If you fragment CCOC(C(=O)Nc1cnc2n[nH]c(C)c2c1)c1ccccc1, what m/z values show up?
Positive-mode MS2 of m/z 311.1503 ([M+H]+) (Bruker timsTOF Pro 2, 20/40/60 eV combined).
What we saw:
77.039  3 = C6H5+; 132.056  4 = C7H6N3+; 133.063  2 = C9H9O+; 134.072  3 = C7H8N3+; 169.076  4; 194.075  3; 207.092  4; 208.098  4; 209.105  3; 221.084  3 = C13H9N4+; 235.099  8 = C14H11N4+; 236.106  11; 237.114  100 = C14H13N4+; 265.109  6 = C15H13N4O+; 311.151  23 = C17H19N4O2+
